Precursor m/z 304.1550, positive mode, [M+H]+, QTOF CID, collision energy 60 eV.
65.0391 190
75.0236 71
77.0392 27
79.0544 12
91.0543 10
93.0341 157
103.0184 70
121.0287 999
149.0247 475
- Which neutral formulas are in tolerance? C17H21NO4 (+2.2 ppm), C15H26FNS2 (-4.4 ppm), C18H22FNS (+6.7 ppm), C10H18FN7O3 (+7.3 ppm), C7H23Cl2N9 (+7.8 ppm); 23 CHNOPSFCl formulas within 10 ppm
- Molecular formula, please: C17H21NO4
- Fragmentation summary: 149.0247 C8H5O3+, 121.0287 C7H5O2+, 103.0184 C7H3O+, 93.0341 C6H5O+, 75.0236 C6H3+, 65.0391 C5H5+
- Substructure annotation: carboxylic acid; amide; benzene ring; piperidine
- Structure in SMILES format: O=C(O)c1cccc(C(=O)N2CCC(C3CCCO3)CC2)c1
- What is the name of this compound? 3-[4-(oxolan-2-yl)piperidine-1-carbonyl]benzoic acid
